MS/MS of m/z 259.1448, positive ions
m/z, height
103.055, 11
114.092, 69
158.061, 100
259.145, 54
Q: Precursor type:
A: [M+H]+
Q: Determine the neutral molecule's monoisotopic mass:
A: 258.1368
Q: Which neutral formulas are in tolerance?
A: C15H18N2O2 (+2.7 ppm), C13H23O3P (-3.7 ppm), C9H20F2N2O4 (-6.2 ppm), C10H18F4N2O (+7.7 ppm); 13 CHNOPSFCl formulas within 10 ppm
Q: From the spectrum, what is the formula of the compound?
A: C15H18N2O2
Q: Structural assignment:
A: OC1CCN(Cc2ncc(-c3ccccc3)o2)CC1
Q: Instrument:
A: Bruker timsTOF Pro 2
Q: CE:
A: 20 eV
Q: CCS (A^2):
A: 164.5
